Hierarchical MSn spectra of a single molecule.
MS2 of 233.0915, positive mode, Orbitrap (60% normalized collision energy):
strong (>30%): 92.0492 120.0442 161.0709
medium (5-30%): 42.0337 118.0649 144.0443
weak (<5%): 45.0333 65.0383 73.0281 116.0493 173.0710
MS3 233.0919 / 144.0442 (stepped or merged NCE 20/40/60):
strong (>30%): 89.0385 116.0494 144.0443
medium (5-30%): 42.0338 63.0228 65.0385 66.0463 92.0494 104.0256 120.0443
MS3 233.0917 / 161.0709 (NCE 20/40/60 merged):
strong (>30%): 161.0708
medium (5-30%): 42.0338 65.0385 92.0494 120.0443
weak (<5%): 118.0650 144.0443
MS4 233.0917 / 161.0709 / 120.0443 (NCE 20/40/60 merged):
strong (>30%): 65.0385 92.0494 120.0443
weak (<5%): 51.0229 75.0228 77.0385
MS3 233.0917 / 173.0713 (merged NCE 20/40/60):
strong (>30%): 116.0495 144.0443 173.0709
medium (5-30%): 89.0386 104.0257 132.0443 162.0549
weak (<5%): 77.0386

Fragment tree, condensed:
C12H13N2O3+, minus C3H7NO2 gives C9H6NO+
C12H13N2O3+, minus C3H4O2 gives C9H9N2O+, minus C2H3N gives C7H6NO+
C12H13N2O3+, minus C2H4O2 gives C10H9N2O+
Which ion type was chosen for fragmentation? [M+H]+. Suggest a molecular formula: C12H12N2O3. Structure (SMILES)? Cc1nc2ccccc2c(=O)n1CCC(=O)O. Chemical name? 3-(2-METHYL-4-OXO-4H-QUINAZOLIN-3-YL)-PROPIONIC ACID.
